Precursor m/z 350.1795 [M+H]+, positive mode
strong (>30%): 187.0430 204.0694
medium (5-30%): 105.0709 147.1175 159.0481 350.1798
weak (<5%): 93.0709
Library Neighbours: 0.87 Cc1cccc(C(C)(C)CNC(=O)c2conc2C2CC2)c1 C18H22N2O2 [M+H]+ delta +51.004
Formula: C19H27NO3S
Fragments: 204.0694 C8H14NO3S+, 187.0430 C8H11O3S+, 147.1175 C11H15+
Rdbe: 7
Smiles: c1cccc(CC(C)(C)NC(=O)C2CC23CCS(=O)(=O)CC3)c1C
Instrument: Bruker timsTOF Pro 2
Collision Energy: 20 eV
Ccs: 180.5
